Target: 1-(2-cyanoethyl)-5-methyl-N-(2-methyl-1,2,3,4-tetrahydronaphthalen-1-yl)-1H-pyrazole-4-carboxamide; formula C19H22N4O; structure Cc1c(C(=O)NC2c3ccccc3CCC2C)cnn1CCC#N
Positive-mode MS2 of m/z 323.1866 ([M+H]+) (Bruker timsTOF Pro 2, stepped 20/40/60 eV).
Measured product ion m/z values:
145.1019:1.00 [C11H13+] 179.0934:0.24 [C8H11N4O+] 117.0703:0.22 [C9H9+] 91.0545:0.14 [C7H7+]
126.0666:0.10 [C5H8N3O+] 105.0703:0.10 [C8H9+] 130.0780:0.08 [C10H10+] 109.0400:0.06 [C5H5N2O+]
115.0546:0.06 [C9H7+] 116.0619:0.04 [C9H8+] 143.0862:0.04 [C11H11+] 129.0701:0.03 [C10H9+]
162.0668:0.03 [C8H8N3O+] 128.0626:0.02 [C10H8+] 83.0606:0.02 [C4H7N2+] 103.0548:0.02 [C8H7+]
CCS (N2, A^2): 180.0
